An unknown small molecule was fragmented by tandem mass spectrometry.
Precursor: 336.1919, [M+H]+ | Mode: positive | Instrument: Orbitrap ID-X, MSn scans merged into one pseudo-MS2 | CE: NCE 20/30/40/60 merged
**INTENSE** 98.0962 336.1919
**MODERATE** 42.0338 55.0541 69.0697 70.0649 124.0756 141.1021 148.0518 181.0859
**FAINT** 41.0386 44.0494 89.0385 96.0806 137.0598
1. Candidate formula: C17H25N3O4
2. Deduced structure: C(=NNC(=O)CN1CCCCC1)c1cc(OC)c(OC)c(OC)c1
